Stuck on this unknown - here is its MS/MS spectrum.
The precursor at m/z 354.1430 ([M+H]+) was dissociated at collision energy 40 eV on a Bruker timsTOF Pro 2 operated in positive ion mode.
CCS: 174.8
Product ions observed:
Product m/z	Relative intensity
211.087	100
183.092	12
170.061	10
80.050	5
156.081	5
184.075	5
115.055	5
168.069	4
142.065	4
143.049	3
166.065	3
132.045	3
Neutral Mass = 353.1351
Precursor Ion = C17H19F3N3O2+
Fragments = 211.087 C13H11N2O+; 183.092 C12H11N2+; 168.069 C11H8N2+; 80.050 C5H6N+
Formula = C17H18F3N3O2
Rdbe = 9
Groups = alcohol; tertiary amine; benzene ring; furan; pyrazole; trifluoromethyl
Smiles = CN(Cc1cn(C)nc1-c1cc2ccccc2o1)CC(O)C(F)(F)F
